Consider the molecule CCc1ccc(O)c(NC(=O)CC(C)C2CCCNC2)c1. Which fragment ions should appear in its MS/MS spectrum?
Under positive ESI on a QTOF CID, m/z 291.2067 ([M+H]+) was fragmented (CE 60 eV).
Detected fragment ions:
110.0973 | 100 C7H12N+
82.0656 | 18 C5H8N+
108.0818 | 8 C7H10N+
91.0552 | 8 C7H7+
93.0577 | 7 C6H7N+
77.0391 | 7 C6H5+
80.0499 | 6 C5H6N+
136.0761 | 4 C8H10NO+
81.0701 | 3 C6H9+
81.0579 | 3 C5H7N+
93.0704 | 3 C7H9+
95.0861 | 3 C7H11+
67.0548 | 2 C5H7+
Collision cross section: 177.4
